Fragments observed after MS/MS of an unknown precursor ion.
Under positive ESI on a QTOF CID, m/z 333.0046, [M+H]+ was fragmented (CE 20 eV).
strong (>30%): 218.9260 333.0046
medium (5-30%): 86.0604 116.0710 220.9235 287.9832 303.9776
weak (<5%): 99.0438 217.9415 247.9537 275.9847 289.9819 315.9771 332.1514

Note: [M+H]+ assumed; M = 333.0046 - 1.0073 = 331.9973 Da.
Allowing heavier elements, C12H11BrF2N2O2 fits at +0.4 ppm (RDBE 7).
Interpretation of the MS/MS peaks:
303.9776 C11H9BrF2NO2+, loss of CH3N
287.9832 C11H9BrF2NO+, loss of formamide (or NH3 + CO) (CH3NO)
247.9537 C8H5BrF2NO+, loss of C4H7NO
218.9260 C7H2BrF2O+, loss of C5H10N2O
86.0604 C4H8NO+, loss of C8H4BrF2NO
Q: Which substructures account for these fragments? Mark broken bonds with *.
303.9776 *C(=O)C1(*)CN(C(=O)c2cc(F)cc(Br)c2F)C1
287.9832 *C1(C)CN(C(=O)c2cc(F)cc(Br)c2F)C1
218.9260 *C(=O)c1cc(F)cc(Br)c1F
Taken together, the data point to C(N)(=O)C1(C)CN(C(=O)c2cc(F)cc(Br)c2F)C1 (C12H11BrF2N2O2).
